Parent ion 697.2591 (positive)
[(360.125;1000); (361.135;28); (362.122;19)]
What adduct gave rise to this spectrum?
[2M+Na]+
Based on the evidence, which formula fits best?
C17H23NO4S
Instrument:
Bruker timsTOF Pro 2
Collision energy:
20 eV
Collision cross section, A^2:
259.2
